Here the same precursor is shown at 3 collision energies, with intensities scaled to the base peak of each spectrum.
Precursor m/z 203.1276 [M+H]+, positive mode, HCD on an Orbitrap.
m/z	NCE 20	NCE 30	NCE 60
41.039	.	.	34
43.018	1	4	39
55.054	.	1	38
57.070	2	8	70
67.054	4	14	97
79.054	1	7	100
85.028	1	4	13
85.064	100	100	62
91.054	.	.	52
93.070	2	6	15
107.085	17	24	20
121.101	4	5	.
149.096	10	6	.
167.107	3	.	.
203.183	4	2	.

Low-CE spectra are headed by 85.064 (C5H9O+); high-CE spectra are headed by 79.054 (C6H7+).
formula	C10H18O4
smiles	O=C1CCC(CC(O)CCC(C)O)O1
